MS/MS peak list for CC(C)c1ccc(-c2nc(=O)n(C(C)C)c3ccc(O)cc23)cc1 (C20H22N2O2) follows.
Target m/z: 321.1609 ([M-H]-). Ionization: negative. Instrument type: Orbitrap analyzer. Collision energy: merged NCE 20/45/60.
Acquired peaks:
133.0161;14,
159.0191;59,
277.0971;2,
278.1051;100,
279.1130;4,
321.1598;90
